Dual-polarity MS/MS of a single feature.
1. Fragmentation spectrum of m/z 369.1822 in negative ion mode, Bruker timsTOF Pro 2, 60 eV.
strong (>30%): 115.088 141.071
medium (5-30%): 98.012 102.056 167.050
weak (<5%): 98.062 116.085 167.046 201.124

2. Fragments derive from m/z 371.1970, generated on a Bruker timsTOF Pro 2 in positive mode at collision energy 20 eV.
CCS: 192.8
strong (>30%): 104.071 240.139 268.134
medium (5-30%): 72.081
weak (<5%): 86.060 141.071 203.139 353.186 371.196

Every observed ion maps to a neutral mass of 370.1895 from 369.1822 as [M-H]-; 370.1897 from 371.1970 as [M+H]+.
1. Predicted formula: C21H26N2O4
2. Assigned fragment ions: from the [M+H]+ precursor, 268.134 C17H18NO2+, 240.139 C16H18NO+, 104.071 C4H10NO2+, 86.060 C4H8NO+, 72.081 C4H10N+
3. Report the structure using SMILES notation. CC(CNC(=O)C(NC(=O)Cc1ccc2ccccc2c1)C(C)C)C(=O)O
